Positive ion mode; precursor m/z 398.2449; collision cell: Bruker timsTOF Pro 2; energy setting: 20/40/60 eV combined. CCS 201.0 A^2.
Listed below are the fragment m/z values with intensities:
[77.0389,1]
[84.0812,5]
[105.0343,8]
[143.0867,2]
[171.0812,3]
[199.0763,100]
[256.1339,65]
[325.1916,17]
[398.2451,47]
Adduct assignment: [M+H]+
What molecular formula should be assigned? C23H31N3O3
Which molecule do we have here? 1-{3-[(4,5-dimethyl-2-phenylfuran-3-yl)formamido]propyl}-N,N-dimethylpyrrolidine-2-carboxamide
What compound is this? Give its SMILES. Cc1oc(-c2ccccc2)c(C(=O)NCCCN2CCCC2C(=O)N(C)C)c1C
